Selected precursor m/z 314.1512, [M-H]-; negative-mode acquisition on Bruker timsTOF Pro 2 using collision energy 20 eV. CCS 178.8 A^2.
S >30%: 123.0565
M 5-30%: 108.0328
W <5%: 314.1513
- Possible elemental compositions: C17H21N3O3 (+0.6 ppm), C10H26N3O6P (+8.1 ppm), C9H22FN5O6 (+9.7 ppm); 34 CHNOPSFCl formulas within 10 ppm
- What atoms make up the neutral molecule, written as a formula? C17H21N3O3
- Which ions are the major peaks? 123.0565 C6H7N2O-; 108.0328 C5H4N2O-
- Canonical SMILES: N(Cc1cccc(OC(C)C)c1)C(=O)Nc1ccc(=O)n(C)c1
- Proper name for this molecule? 1-(1-methyl-6-oxo-1,6-dihydropyridin-3-yl)-3-{[3-(propan-2-yloxy)phenyl]methyl}urea
